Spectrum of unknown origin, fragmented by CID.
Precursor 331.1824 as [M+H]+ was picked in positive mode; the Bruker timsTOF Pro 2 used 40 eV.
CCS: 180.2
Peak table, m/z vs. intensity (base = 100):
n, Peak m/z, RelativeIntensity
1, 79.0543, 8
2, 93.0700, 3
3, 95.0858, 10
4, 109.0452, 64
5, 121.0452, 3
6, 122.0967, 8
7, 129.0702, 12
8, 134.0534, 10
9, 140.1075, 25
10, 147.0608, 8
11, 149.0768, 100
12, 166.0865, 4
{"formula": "C19H23FN2O2", "smiles": "O=C(NC(c1ccc(F)cc1)C1CC1)N1CC2C3CCC(O3)C2C1", "name": "N-[cyclopropyl(4-fluorophenyl)methyl]-10-oxa-4-azatricyclo[5.2.1.0,2,6]decane-4-carboxamide"}
